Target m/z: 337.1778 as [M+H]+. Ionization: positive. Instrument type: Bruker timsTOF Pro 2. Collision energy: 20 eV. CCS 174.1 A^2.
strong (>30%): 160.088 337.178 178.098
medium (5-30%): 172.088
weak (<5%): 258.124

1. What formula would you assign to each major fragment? 178.098 C9H12N3O+, 172.088 C10H10N3+, 160.088 C9H10N3+
2. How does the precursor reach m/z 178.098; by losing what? C9H9N3
3. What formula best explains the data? C18H20N6O
4. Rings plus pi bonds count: 12
5. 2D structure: CN(C)C(=O)c1ccnc(NCc2cn(C)nc2-c2ccncc2)c1
